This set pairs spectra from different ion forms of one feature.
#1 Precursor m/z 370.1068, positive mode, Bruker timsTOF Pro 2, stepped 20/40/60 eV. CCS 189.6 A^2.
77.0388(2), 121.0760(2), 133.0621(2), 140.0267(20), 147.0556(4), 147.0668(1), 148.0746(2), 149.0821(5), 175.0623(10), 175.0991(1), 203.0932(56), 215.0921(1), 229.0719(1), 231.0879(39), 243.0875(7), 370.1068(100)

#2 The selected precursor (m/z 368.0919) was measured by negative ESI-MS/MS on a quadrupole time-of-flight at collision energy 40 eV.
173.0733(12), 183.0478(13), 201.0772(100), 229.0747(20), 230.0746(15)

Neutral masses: 369.0995 from 370.1068 as [M+H]+, 369.0992 from 368.0919 as [M-H]-.
Neutral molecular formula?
C18H16ClN5O2
Product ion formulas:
from the [M-H]- precursor, 201.0772 C10H9N4O-
So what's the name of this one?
1-(2-chlorophenyl)-N-{3-methyl-1H-pyrazolo[3,4-b]pyridin-5-yl}-5-oxopyrrolidine-3-carboxamide
Proposed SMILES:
Cc1n[nH]c2ncc(NC(=O)C3CC(=O)N(c4ccccc4Cl)C3)cc12
